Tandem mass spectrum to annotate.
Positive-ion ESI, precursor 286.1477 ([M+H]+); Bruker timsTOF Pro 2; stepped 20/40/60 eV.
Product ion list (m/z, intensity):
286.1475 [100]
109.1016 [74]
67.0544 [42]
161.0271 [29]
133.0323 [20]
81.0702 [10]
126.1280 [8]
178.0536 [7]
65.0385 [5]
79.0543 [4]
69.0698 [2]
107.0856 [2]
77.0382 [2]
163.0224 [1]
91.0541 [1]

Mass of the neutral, [M+H]+ basis: 286.1477 - 1.0073 = 285.1404 Da
Of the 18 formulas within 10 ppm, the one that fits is C14H23NO3S (+2.0 ppm, RDBE 4).
Fragments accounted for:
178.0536 C6H12NO3S+, loss of C8H12
161.0271 C6H9O3S+, loss of C8H15N
133.0323 C5H9O2S+, loss of C9H15NO
126.1280 C8H16N+, loss of C6H8O3S
109.1016 C8H13+, loss of C6H11NO3S
81.0702 C6H9+, loss of C8H15NO3S
67.0544 C5H7+, loss of C9H17NO3S
The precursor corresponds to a C14H23NO3S species with structure O=C(NC1CCC2(CC1)CC2)C1CCS(=O)(=O)CC1.
